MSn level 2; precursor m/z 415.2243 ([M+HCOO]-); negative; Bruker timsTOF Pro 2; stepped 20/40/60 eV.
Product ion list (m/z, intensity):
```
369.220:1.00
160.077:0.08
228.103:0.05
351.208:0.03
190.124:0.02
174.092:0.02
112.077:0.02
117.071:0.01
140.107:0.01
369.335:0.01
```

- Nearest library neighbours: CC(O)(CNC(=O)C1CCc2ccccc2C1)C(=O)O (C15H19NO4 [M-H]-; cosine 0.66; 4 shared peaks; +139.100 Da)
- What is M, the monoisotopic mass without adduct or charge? 370.2256
- Possible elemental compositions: C22H30N2O3 (+1.2 ppm), C19H37ClF2S (-3.1 ppm), C17H28F2N6O (-8.6 ppm); 43 CHNOPSFCl formulas within 10 ppm
- Assigned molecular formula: C22H30N2O3
- What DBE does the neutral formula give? 9
- SMILES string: C=CC(C)(C)C(=O)N1CCC(O)(CNC(=O)c2cccc3c2CCC3)CC1
- Chemical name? N-{[1-(2,2-dimethylbut-3-enoyl)-4-hydroxypiperidin-4-yl]methyl}-2,3-dihydro-1H-indene-4-carboxamide
